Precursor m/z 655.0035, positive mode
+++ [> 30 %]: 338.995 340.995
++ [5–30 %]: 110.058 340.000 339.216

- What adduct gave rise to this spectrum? [2M+Na]+
- Formula: C11H13BrN2O4
- Notes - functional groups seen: carboxylic acid, amide, methoxy, pyridine, aryl bromide
- Predicted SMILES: COCC(C)(NC(=O)c1ccncc1Br)C(=O)O
- What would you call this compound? 2-[(3-bromopyridin-4-yl)formamido]-3-methoxy-2-methylpropanoic acid
- MS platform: Bruker timsTOF Pro 2
- Energy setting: 40 eV
- Collision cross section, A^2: 224.7
